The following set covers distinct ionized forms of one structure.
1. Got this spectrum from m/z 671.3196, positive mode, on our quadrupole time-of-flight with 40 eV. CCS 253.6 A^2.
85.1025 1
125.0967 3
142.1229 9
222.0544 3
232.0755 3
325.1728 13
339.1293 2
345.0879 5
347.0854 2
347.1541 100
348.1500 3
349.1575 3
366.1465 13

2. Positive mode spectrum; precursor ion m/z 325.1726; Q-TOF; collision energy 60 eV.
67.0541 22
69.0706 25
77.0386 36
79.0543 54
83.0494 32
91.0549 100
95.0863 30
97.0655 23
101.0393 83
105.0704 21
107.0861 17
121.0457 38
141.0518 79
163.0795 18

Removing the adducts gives 324.1652 from 671.3196 as [2M+Na]+; 324.1653 from 325.1726 as [M+H]+.
Q: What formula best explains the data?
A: C17H22F2N2O2
Q: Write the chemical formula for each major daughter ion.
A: from the [M+H]+ precursor, 141.0518 C8H7F2+, 95.0863 C7H11+, 83.0494 C5H7O+, 79.0543 C6H7+, 77.0386 C6H5+
Q: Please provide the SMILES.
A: CC1(C)C(NC(=O)NCCc2cccc(F)c2F)C2CCOC21
